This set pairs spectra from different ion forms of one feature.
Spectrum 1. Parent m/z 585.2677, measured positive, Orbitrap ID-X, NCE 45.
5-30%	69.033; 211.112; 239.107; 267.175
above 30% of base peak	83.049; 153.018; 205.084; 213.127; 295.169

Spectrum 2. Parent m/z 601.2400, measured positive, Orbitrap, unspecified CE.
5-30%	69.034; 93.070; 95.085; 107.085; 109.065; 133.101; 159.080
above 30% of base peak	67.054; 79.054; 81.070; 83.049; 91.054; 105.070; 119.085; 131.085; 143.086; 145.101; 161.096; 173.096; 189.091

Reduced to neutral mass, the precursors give 562.2785 from 585.2677 as [M+Na]+; 562.2768 from 601.2400 as [M+K]+.
State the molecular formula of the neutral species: C30H42O10
Note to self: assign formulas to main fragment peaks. from the [M+K]+ precursor, 189.091 C12H13O2+, 173.096 C12H13O+, 105.070 C8H9+, 81.070 C6H9+, 79.054 C6H7+
Compound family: Lipids and lipid-like molecules > Prenol lipids > Diterpenoids
Elucidated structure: CCCC(=O)OC1C(C)CC2(OC(C)=O)C(=O)C3(C)C4CC(C)(C)C(OC(C)=O)C4C(=O)C3(C)C(OC(C)=O)C12
